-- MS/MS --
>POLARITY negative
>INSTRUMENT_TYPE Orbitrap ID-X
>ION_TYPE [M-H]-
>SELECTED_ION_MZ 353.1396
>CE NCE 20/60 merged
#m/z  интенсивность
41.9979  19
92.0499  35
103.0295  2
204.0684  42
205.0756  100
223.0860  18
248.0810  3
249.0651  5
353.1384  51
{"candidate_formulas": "C12H24FN4O5P (+0.1 ppm), C16H25F3O3S (-2.2 ppm), C22H18N4O (-3.3 ppm), C16H22F4O4 (+4.1 ppm), C14H20ClFN8 (-4.2 ppm); 33 CHNOPSFCl formulas within 5 ppm", "formula": "C22H18N4O", "precursor_ion": "C22H17N4O-", "fragments": "205.0756 C14H9N2-; 204.0684 C14H8N2-; 92.0499 C6H6N-", "rdbe": "16", "smiles": "O=C(NCCc1ccncc1)c1cc(-c2ccncc2)nc2ccccc12"}
